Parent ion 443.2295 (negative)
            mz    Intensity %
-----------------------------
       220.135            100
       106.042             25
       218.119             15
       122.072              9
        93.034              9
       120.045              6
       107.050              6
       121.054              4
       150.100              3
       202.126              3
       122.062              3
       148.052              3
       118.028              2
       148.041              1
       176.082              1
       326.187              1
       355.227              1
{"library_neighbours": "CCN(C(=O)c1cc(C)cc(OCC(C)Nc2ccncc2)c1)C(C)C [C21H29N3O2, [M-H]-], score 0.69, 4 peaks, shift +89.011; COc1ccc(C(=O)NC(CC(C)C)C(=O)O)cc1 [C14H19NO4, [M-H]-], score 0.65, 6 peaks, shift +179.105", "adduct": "[M+HCOO]-", "formula": "C22H30N4O3", "fragments": "220.135 C13H18NO2-; 218.119 C13H16NO2-; 122.072 C6H8N3-; 122.062 C7H8NO-; 120.045 C7H6NO-; 107.050 C7H7O-; 106.042 C5H4N3-; 93.034 C6H5O-", "smiles": "Cn1nc(C2CCC2)cc1NC(=O)N(Cc1cccc(O)c1)C1CCC(O)CC1", "instrument": "Bruker timsTOF Pro 2", "collision_energy": "60 eV", "ccs": "214.4"}
